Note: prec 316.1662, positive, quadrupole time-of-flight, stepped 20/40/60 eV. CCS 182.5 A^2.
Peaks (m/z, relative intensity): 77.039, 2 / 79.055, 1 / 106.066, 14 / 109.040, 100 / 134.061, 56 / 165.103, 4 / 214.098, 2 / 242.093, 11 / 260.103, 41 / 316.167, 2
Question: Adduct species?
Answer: [M+H]+
Question: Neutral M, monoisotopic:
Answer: 315.1583
Question: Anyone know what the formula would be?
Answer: C17H21N3O3
Question: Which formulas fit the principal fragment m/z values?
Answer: 260.103 C13H14N3O3+, 242.093 C13H12N3O2+, 165.103 C9H13N2O+, 134.061 C8H8NO+, 109.040 C5H5N2O+, 106.066 C7H8N+
Question: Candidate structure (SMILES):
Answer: OC(=O)c1cc(NC(=O)c2cc(C)n(C(C)(C)C)n2)ccc1C
Question: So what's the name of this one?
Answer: 5-(1-tert-butyl-5-methyl-1H-pyrazole-3-amido)-2-methylbenzoic acid
